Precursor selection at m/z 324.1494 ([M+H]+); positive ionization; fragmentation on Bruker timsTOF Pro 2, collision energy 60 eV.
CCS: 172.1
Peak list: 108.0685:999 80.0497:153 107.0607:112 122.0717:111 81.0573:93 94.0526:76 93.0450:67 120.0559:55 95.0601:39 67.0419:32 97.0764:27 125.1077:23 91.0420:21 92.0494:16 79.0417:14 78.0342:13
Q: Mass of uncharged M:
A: 323.1416
Q: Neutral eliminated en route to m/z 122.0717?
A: C8H14N2O2S
Q: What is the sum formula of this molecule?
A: C14H21N5O2S
Q: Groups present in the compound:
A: aniline nitrogen; sulfonamide; pyridine; pyrazole
Q: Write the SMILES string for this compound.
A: CCn1nc(C)c(S(=O)(=O)Nc2cccnc2N(C)C)c1C
